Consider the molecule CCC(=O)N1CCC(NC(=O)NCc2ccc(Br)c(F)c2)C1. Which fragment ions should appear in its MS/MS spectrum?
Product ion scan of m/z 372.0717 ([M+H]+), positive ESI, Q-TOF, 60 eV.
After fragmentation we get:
68.0499 (5, C4H6N+), 70.0652 (100, C4H8N+), 85.0403 (3, C3H5N2O+), 87.0919 (57, C4H11N2+), 107.0301 (9, C7H4F+), 108.0375 (47, C7H5F+), 113.0712 (27, C5H9N2O+), 126.0932 (3, C7H12NO+), 186.9557 (91, C7H5BrF+)
Collision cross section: 173.7
